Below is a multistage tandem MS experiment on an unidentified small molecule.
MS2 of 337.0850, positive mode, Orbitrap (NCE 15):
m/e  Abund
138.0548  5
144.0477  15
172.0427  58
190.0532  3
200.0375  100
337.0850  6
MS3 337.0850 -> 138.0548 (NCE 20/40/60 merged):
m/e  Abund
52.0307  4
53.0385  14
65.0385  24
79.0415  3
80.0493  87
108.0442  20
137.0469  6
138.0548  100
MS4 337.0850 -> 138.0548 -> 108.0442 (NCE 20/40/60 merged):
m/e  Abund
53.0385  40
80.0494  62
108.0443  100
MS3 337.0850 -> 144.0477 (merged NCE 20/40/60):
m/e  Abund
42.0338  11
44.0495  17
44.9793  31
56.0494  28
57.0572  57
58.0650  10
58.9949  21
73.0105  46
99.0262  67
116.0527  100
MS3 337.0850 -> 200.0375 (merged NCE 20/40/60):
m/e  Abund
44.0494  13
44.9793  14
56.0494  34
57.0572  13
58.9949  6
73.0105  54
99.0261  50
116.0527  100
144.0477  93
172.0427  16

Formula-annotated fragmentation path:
C15H17N2O5S+ -(C8H9NO3S)-> C7H8NO2+ -(CH2O)-> C6H6NO+
C15H17N2O5S+ -(C9H7NO4)-> C6H10NOS+
C15H17N2O5S+ -(C7H7NO2)-> C8H10NO3S+
{"adduct": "[M+H]+", "formula": "C15H16N2O5S", "smiles": "CC1SC(C)C(=O)N(CC(=O)Nc2ccc3c(c2)OCO3)C1=O"}
